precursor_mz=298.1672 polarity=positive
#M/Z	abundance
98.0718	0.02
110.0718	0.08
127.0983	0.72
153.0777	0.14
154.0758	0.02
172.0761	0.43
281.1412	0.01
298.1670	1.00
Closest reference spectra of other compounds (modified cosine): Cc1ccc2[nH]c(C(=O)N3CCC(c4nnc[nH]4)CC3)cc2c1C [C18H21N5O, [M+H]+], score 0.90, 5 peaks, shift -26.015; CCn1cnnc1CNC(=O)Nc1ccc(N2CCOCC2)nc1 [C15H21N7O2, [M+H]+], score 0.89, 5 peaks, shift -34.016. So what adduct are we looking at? [M+H]+. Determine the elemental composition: C16H19N5O. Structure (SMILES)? Cc1ccc2[nH]c(C(=O)NCc3nnc(C)n3C)cc2c1C. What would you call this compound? N-[(4,5-dimethyl-4H-1,2,4-triazol-3-yl)methyl]-4,5-dimethyl-1H-indole-2-carboxamide. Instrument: Bruker timsTOF Pro 2. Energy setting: 20 eV.
